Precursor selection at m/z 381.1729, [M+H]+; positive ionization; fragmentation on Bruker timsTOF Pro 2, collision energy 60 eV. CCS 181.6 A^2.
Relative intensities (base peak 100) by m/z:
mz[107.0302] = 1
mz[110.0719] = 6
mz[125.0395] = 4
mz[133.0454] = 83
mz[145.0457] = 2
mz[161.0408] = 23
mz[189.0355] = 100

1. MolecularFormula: C21H21FN4O2
2. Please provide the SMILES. CN(c1cccnn1)C1CCN(C(=O)c2occc2-c2ccc(F)cc2)CC1
3. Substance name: N-{1-[3-(4-fluorophenyl)furan-2-carbonyl]piperidin-4-yl}-N-methylpyridazin-3-amine
